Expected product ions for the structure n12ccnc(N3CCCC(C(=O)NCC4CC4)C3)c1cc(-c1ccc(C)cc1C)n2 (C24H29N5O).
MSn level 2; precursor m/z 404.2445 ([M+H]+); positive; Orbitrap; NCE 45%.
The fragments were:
55.054	2	C4H7+
67.054	4	C5H7+
94.065	10	C6H8N+
112.075	6	C6H10NO+
166.122	8	C10H16NO+
174.102	3
186.102	3	C11H12N3+
240.113	13
305.176	13	C19H21N4+
315.160	4	C20H19N4+
333.171	100	C20H21N4O+
404.244	8	C24H30N5O+
